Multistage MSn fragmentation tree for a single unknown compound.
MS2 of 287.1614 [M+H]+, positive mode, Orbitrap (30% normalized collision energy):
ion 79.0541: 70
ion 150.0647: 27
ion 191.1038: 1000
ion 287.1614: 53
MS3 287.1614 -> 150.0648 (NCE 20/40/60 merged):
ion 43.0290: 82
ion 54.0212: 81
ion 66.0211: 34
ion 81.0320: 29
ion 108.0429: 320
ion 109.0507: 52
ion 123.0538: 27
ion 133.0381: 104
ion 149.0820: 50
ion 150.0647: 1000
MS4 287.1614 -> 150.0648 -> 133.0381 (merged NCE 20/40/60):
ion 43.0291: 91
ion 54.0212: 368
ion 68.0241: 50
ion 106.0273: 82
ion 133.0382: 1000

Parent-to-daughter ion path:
C14H19N6O+ -(C9H13O)-> C5H6N6+ -(H3N)-> C5H3N5+
Q: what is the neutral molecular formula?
C14H18N6O
Annotated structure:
Nc1nc(NC2CC2)c2ncn(C3C=CC(CO)C3)c2n1
What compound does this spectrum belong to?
abacavir
